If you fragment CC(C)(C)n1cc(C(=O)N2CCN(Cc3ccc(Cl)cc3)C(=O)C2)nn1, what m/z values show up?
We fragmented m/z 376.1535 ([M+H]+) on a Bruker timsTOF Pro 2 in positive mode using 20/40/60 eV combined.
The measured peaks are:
125.016 100
320.092 50
70.029 12
292.085 8
376.154 5
89.039 5
207.069 3
99.000 2
CCS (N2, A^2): 186.3
